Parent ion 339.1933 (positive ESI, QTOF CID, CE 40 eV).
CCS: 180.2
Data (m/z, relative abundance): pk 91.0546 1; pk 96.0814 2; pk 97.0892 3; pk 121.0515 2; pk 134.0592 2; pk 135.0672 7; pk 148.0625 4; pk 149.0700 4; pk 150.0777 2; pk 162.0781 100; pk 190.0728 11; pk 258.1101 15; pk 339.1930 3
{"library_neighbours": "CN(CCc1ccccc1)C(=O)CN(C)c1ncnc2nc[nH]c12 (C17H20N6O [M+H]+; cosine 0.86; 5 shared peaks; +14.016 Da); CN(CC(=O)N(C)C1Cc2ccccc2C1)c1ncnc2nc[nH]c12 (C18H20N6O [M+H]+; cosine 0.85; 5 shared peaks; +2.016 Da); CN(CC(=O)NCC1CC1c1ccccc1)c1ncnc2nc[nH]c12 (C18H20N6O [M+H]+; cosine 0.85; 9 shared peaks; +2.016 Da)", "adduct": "[M+H]+", "neutral_mass": "338.1855", "candidate_formulas": "C15H31FN2OS2 (-0.5 ppm), C18H22N6O (+1.5 ppm), C16H32FO2PS (+4.6 ppm); 36 CHNOPSFCl formulas within 10 ppm", "formula": "C18H22N6O", "fragments": "190.0728 C8H8N5O+; 162.0781 C7H8N5+; 148.0625 C6H6N5+", "rdbe": "11", "groups": "amide; benzene ring; imidazole; pyrimidine", "smiles": "CCC(CNC(=O)CN(C)c1ncnc2nc[nH]c12)c1ccccc1"}
